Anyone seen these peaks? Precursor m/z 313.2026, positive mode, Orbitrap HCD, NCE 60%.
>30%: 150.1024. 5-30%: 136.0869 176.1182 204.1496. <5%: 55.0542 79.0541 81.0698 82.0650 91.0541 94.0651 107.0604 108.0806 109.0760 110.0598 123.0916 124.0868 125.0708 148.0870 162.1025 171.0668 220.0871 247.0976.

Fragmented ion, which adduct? [M+H]+. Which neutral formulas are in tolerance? C18H24N4O (+1.0 ppm), C18H32S2 (+2.5 ppm), C16H29N2O2P (-4.3 ppm); 10 CHNOPSFCl formulas within 5 ppm. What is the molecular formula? C18H24N4O. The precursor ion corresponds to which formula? C18H25N4O+. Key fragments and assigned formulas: 204.1496 C12H18N3+, 176.1182 C10H14N3+, 150.1024 C8H12N3+, 136.0869 C7H10N3+, 81.0698 C6H9+. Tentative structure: Cc1cccc(OCC2CCCN(c3nc(C)cc(C)n3)C2)n1.
